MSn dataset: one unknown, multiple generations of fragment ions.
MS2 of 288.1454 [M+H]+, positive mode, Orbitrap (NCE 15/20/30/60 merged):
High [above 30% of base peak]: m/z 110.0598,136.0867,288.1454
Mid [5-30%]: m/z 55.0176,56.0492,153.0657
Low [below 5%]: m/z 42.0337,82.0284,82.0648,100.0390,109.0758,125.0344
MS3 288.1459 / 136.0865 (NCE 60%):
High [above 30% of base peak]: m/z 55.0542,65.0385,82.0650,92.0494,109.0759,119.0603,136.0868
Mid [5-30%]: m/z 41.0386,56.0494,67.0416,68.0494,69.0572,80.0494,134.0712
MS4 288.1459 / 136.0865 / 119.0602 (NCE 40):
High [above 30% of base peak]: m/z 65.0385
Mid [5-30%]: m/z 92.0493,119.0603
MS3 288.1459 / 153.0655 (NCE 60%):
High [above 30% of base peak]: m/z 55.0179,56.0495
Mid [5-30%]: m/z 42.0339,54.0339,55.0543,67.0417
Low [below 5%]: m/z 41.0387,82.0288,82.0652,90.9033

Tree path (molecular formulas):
C14H18N5O2+, minus C7H8N2O2 gives C7H10N3+, minus H3N gives C7H7N2+
C14H18N5O2+, minus C7H9N3 gives C7H9N2O2+
1. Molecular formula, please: C14H17N5O2
2. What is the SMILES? CCn1cc(CNc2ncnc3c2CCC3)c(=O)[nH]c1=O
3. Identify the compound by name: 5-[({5H,6H,7H-cyclopenta[d]pyrimidin-4-yl}amino)methyl]-1-ethyl-1,2,3,4-tetrahydropyrimidine-2,4-dione
